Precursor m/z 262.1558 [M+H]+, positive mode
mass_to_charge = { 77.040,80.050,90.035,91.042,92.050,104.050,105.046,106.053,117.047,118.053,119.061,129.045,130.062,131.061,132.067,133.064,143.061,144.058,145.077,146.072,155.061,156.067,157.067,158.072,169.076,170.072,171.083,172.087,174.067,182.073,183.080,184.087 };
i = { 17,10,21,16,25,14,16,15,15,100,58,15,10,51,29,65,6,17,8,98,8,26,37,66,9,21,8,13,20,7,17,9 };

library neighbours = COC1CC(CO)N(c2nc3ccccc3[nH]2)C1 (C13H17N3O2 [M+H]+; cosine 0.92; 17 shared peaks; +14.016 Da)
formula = C14H19N3O2
precursor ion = C14H20N3O2+
diagnostic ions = 77.040 = phenyl
groups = methoxy, benzene ring, pyrrolidine, imidazole
smiles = COCC1CC(OC)CN1c1nc2ccccc2[nH]1
instrument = Bruker timsTOF Pro 2
collision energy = 60 eV
ccs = 159.2
